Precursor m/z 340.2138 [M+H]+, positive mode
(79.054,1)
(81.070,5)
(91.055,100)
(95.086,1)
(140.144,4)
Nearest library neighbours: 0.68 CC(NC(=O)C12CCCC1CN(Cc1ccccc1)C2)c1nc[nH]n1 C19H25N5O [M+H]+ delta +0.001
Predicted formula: C19H25N5O
Which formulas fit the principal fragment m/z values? 140.144 C9H18N+, 91.055 C7H7+, 81.070 C6H9+
Indicative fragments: 91.055 = benzyl/tropylium
2D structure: O=C(Nc1ncn(Cc2ccccc2)n1)N1CCC2CCCCC2C1
What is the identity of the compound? N-(1-benzyl-1H-1,2,4-triazol-3-yl)-decahydroisoquinoline-2-carboxamide
Which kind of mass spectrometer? Bruker timsTOF Pro 2
Energy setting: 60 eV
CCS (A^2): 190.1
